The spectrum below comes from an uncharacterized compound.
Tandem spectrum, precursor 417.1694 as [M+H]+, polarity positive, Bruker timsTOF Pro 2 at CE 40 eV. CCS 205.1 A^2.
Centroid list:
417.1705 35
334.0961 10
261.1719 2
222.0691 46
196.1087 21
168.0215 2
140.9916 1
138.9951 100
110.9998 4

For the [M+H]+ case the neutral comes to 417.1694 - 1.0073 = 416.1621 Da.
formula_candidates=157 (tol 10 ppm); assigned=C21H25ClN4O3; error=+1.5 ppm; rdbe=11
So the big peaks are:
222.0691 C12H13ClNO+, loss of C9H13N3O2
196.1087 C9H14N3O2+, loss of C12H12ClNO
138.9951 C7H4ClO+, loss of C14H22N4O2
110.9998 C6H4Cl+, loss of C15H22N4O3
Hit: 2-[1-(4-chlorobenzoyl)piperidin-3-yl]-5-(4-hydroxypiperidin-1-yl)-2,3-dihydropyridazin-3-one, C21H25ClN4O3, O=C(c1ccc(Cl)cc1)N1CCCC(n2ncc(N3CCC(O)CC3)cc2=O)C1
